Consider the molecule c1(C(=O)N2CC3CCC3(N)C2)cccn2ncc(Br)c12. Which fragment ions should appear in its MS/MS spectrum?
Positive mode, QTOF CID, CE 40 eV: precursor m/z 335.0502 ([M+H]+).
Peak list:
94.066 42 <C6H8N+>; 116.037 38 <C7H4N2+>; 117.045 36 <C7H5N2+>; 118.053 29 <C7H6N2+>; 145.040 178 <C8H5N2O+>; 167.945 52; 194.956 918 <C7H4BrN2+>; 222.951 1000 <C8H4BrN2O+>
CCS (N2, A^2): 164.2
